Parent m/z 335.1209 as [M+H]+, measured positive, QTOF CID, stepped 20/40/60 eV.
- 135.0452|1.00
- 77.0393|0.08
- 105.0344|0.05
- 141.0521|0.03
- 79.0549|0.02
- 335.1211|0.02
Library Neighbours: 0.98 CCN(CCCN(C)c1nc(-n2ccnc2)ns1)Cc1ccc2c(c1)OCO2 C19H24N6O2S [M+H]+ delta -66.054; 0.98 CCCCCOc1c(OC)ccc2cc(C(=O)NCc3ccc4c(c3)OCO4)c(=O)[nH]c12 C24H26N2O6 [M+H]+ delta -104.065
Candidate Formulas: C14H17F3N2O4 (-1.3 ppm), C9H23N2O9P (-1.5 ppm), C17H16F2N2O3 (+2.2 ppm), C10H19N6O5P (-5.5 ppm); 75 CHNOPSFCl formulas within 10 ppm
Formula: C17H16F2N2O3
Precursor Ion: C17H17F2N2O3+
Fragments: 141.0521 C8H7F2+
Groups: urea; benzene ring; aryl fluoride
Smiles: O1COc2ccc(CNC(=O)NC(C)c3ccc(F)c(F)c3)cc21
